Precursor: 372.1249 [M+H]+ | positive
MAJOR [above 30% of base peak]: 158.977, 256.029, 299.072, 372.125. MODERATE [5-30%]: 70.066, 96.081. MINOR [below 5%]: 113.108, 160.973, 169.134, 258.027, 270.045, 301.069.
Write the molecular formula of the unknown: C17H23Cl2N3O2. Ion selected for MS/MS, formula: C17H24Cl2N3O2+. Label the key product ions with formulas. 299.072 C14H17Cl2N2O+; 256.029 C12H12Cl2NO+; 158.977 C7H5Cl2+; 96.081 C6H10N+; 70.066 C4H8N+. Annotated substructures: amide, tertiary amine, benzene ring, piperidine, aryl chloride. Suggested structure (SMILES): CN(C)C(=O)CN1CCC(NC(=O)Cc2ccc(Cl)c(Cl)c2)CC1. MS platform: Bruker timsTOF Pro 2. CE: 20/40/60 eV combined. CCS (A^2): 194.5.
